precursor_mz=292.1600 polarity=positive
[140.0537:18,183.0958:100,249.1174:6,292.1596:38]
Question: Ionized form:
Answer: [M+H]+
Question: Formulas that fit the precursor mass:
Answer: C15H27Cl2N (+2.3 ppm), C8H20F3N5O3 (+3.1 ppm), C14H21N5S (+3.3 ppm); 16 CHNOPSFCl formulas within 10 ppm
Question: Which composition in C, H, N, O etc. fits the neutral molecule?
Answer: C14H21N5S
Question: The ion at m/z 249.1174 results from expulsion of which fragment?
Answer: C2H5N
Question: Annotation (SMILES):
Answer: CC(C)c1nc(CN(C)Cc2nnc3n2CCC3)cs1
Question: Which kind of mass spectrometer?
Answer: Bruker timsTOF Pro 2
Question: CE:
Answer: 20 eV
Question: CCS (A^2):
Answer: 167.9
